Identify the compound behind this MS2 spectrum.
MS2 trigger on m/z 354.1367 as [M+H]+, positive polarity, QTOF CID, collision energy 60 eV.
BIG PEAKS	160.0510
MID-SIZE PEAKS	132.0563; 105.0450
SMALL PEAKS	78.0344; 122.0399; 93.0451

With [M+H]+ as the ion type, we get M = 354.1367 - 1.0073 = 353.1294.
Elemental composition C18H16FN5O2 (+1.8 ppm, RDBE 13), picked from 71 formulas within 10 ppm.
Identify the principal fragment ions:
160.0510 C8H6N3O+, loss of C10H11FN2O
78.0344 C5H4N+, loss of C13H13FN4O2
Q: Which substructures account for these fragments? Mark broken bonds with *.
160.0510 *C(=O)c1cnn2ccc(C)nc12
Output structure Cc1ccn2ncc(C(=O)NC3CCN(c4ccccc4F)C3=O)c2n1, formula C18H16FN5O2.
Other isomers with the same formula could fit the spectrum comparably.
